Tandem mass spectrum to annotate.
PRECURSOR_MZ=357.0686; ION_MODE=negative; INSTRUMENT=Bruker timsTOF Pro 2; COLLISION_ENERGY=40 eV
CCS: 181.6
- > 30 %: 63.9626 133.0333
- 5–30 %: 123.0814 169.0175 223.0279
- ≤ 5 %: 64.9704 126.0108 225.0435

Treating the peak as [M-H]- leaves a neutral of 357.0686 + 1.0073 = 358.0759 Da.
Of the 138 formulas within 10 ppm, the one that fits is C15H19ClN2O4S (+1.3 ppm, RDBE 7).
Assign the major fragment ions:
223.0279 C10H8ClN2O2-, loss of C5H10O2S
169.0175 C7H6ClN2O-, loss of C8H12O3S
133.0333 C5H9O2S-, loss of C10H9ClN2O2
64.9704 HO2S-, loss of C15H17ClN2O2
63.9626 O2S-, loss of C15H18ClN2O2
Product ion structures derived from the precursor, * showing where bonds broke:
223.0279 *CCC(=O)Nc1ccc(Cl)c(C(N)=O)c1
169.0175 *Nc1ccc(Cl)c(C(N)=O)c1
133.0333 *S(=O)(=O)C1CCCC1
Confirmed: c1(Cl)ccc(NC(=O)CCS(=O)(=O)C2CCCC2)cc1C(N)=O (C15H19ClN2O4S).
